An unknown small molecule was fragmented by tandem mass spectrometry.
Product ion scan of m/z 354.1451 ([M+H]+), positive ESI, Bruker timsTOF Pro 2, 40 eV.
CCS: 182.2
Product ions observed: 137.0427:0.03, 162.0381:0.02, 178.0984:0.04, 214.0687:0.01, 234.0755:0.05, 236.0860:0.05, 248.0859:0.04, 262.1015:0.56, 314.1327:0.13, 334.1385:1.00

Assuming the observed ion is [M+H]+, M is 354.1451 - 1.0073 = 353.1378 Da.
67 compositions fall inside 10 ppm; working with C17H21F2N3OS (+1.4 ppm; RDBE 8).
Sub-formulas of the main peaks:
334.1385 C17H21FN3OS+, loss of hydrogen fluoride (FH)
314.1327 C17H20N3OS+, loss of F2H2
262.1015 C13H16N3OS+, loss of C4H6F2
248.0859 C12H14N3OS+, loss of C5H8F2
236.0860 C11H14N3OS+, loss of C6H8F2
Product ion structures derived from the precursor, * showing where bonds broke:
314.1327 *C1(*)CCC(c2csc(-c3c(CC)c(CC)n[nH]c3=O)n2)CC1
248.0859 *C(*)c1csc(-c2c(CC)c(CC)n[nH]c2=O)n1
236.0860 *c1csc(-c2c(CC)c(CC)n[nH]c2=O)n1
Record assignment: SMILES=CCc1n[nH]c(=O)c(-c2nc(C3CCC(F)(F)CC3)cs2)c1CC; formula=C17H21F2N3OS
